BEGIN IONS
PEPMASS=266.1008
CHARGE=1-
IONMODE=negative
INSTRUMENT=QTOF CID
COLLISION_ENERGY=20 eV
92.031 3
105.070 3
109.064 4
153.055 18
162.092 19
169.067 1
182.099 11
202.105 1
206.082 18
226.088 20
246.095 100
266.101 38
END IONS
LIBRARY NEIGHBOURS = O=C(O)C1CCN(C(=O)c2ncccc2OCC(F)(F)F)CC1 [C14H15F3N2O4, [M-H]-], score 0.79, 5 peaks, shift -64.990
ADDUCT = [M-H]-
CANDIDATE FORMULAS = C11H16F3NO3 (-0.6 ppm), C8H18ClN5O3 (-6.5 ppm), C9H16ClF2N5 (+6.9 ppm), C9H15F6NO (+8.6 ppm), C7H12F3N7O (+9.5 ppm); 19 CHNOPSFCl formulas within 10 ppm
FORMULA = C11H16F3NO3
RDBE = 3
SMILES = C(N(C)C(=O)C1CCCC(C(=O)O)C1)C(F)(F)F
